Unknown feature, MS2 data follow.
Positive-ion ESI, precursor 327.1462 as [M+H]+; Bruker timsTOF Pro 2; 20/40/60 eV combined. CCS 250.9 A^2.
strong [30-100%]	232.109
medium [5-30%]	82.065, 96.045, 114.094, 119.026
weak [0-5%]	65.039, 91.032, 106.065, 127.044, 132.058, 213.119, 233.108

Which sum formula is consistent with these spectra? C17H18N4O3. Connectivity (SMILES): COC1CC(COc2cccnc2)N(C(=O)c2cc(C#N)c[nH]2)C1.
